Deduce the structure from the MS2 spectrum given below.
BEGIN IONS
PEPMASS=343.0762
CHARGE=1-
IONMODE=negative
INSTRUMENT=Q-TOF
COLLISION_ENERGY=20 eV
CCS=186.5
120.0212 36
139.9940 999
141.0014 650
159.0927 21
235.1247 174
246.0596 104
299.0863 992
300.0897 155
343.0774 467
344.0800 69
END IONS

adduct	[M-H]-
neutral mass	344.0831
precursor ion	C17H15N2O4S-
fragments	299.0863 C16H15N2O2S-; 141.0014 C6H5O2S-; 139.9940 C6H4O2S-
neutral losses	CO2 (carbon dioxide) to 299.0863
formula	C17H16N2O4S
rdbe	11
groups	carboxylic acid; aniline nitrogen; nitrile; sulfonamide; benzene ring
smiles	Cc1ccc(N(CCC#N)S(=O)(=O)c2ccc(C(=O)O)cc2)cc1
